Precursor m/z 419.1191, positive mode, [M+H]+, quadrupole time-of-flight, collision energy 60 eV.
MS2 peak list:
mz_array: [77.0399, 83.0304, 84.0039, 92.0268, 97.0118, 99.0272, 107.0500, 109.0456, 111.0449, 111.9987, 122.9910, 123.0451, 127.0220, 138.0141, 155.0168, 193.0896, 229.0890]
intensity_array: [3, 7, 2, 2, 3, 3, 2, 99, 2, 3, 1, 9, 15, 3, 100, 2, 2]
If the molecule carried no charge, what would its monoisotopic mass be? 418.1111. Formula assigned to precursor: C19H20FN4O4S+. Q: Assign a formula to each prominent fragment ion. 109.0456 C7H6F+. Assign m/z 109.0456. C7H6F+. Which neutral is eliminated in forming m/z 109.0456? C12H14N4O4S. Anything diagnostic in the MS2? 109.0456 = fluorobenzyl. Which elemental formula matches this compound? C19H19FN4O4S. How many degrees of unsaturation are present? 12. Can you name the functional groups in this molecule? amide; sulfone; methoxy; benzene ring; aryl fluoride. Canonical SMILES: COc1ccc(S(=O)(=O)CCC(=O)Nc2ncn(Cc3cccc(F)c3)n2)cc1. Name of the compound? N-{1-[(3-fluorophenyl)methyl]-1H-1,2,4-triazol-3-yl}-3-(4-methoxybenzenesulfonyl)propanamide.
